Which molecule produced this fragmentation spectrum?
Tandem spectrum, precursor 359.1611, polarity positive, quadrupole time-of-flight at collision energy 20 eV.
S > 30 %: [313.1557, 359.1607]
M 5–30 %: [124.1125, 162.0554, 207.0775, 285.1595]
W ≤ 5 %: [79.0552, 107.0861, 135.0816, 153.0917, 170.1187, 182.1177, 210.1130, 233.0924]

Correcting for [M+H]+, the parent compound comes out at 359.1611 - 1.0073 = 358.1538 Da.
Against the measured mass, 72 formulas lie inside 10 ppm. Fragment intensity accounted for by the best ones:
C12H22N8O3S +0.7 ppm, 100%
C19H22N2O5 +2.7 ppm, 100%
C14H23ClN6O3 +5.0 ppm, 100%
Candidate C19H22N2O5 preferred (+2.7 ppm, RDBE 10); candidates such as C12H22N8O3S achieve the same coverage only with more heteroatom kinds.
Annotated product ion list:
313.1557 C18H21N2O3+, loss of formic acid (or H2O + CO) (CH2O2)
285.1595 C17H21N2O2+, loss of C2H2O3
233.0924 C12H13N2O3+, loss of C7H10O2
207.0775 C10H11N2O3+, loss of C9H12O2
162.0554 C9H8NO2+, loss of C10H15NO3
153.0917 C9H13O2+, loss of C10H10N2O3
135.0816 C9H11O+, loss of C10H12N2O4
124.1125 C8H14N+, loss of C11H9NO5
107.0861 C8H11+, loss of C11H12N2O5
Substructures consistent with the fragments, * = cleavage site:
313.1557 *C1CC2CCCCC2N1C(=O)COc1ccc(C#N)cc1OC
285.1595 *c1cc(C#N)ccc1OCC(=O)N1C(*)CC2CCCCC21
207.0775 *N(*)C(=O)COc1ccc(C#N)cc1OC
162.0554 *COc1ccc(C#N)cc1OC
Candidate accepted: COc1cc(C#N)ccc1OCC(=O)N1C(C(=O)O)CC2CCCCC21, C19H22N2O5.
